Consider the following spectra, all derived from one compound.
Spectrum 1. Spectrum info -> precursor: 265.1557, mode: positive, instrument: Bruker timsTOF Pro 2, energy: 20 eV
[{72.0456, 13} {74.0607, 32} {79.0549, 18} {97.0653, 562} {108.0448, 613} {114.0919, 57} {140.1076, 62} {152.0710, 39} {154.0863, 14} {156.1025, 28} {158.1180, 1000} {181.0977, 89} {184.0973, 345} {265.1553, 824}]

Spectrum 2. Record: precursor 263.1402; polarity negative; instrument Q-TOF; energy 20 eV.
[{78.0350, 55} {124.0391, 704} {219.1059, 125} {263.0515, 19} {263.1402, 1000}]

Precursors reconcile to 264.1484 from 265.1557 as [M+H]+; 264.1475 from 263.1402 as [M-H]-.
FORMULA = C14H20N2O3
FRAGMENTS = from the [M+H]+ precursor, 184.0973 C9H14NO3+, 181.0977 C9H13N2O2+, 158.1180 C8H16NO2+, 108.0448 C6H6NO+, 97.0653 C6H9O+
SMILES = Cc1cc[nH]c1C(=O)N1CCOC2(CCCOC2)C1
